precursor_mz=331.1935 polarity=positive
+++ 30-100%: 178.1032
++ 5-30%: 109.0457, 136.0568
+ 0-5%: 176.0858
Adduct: [M+H]+
Formula: C18H23FN4O
Fragments: 178.1032 C11H13FN+, 136.0568 C8H7FN+, 109.0457 C7H6F+
Diagnostic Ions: 109.0457 = fluorobenzyl
Smiles: OC1CC(NCc2c(F)cccc2N2CCCC2)C1n1cccn1
Name: (1R,2R,3S)-3-({[2-fluoro-6-(pyrrolidin-1-yl)phenyl]methyl}amino)-2-(1H-pyrazol-1-yl)cyclobutan-1-ol
Instrument: Bruker timsTOF Pro 2
Collision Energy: 40 eV
Ccs: 173.5
